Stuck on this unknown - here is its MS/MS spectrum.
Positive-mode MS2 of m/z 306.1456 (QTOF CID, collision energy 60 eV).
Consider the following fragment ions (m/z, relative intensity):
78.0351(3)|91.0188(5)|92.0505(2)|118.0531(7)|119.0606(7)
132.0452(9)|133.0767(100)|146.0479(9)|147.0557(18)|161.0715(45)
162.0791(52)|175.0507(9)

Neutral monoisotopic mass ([M+H]+): 306.1456 - 1.0073 = 305.1383 Da
10 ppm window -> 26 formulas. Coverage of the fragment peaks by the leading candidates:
C15H19N3O4 +2.5 ppm, 96%
C13H16FN7O -5.6 ppm, 95%
C9H20N7O3P +5.9 ppm, 69%
C15H20ClN5 -7.9 ppm, 65%
C10H17F2N7O2 -9.4 ppm, 70%
Candidate C15H19N3O4 preferred (+2.5 ppm, RDBE 8); candidates such as C13H16FN7O achieve the same coverage only with more heteroatom kinds.
Major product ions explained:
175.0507 C9H7N2O2+, loss of C6H13NO2
162.0791 C9H10N2O+, loss of C6H10NO3
161.0715 C9H9N2O+, loss of C6H11NO3
147.0557 C8H7N2O+, loss of C7H13NO3
146.0479 C8H6N2O+, loss of C7H14NO3
133.0767 C8H9N2+, loss of C7H11NO4
132.0452 C8H6NO+, loss of C7H14N2O3
Everything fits CN(C)c1nc2cc(C(=O)NCCCC(=O)OC)ccc2o1, a C15H19N3O4 molecule.
